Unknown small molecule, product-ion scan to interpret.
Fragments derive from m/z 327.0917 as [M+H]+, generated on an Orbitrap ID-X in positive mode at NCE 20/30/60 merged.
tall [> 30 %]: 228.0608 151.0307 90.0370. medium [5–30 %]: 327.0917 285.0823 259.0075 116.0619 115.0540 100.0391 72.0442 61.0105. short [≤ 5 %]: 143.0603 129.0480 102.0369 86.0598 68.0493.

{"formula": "C15H19ClN2O2S", "smiles": "CC(=O)NCC(=O)N1CCSC(c2ccccc2Cl)CC1"}
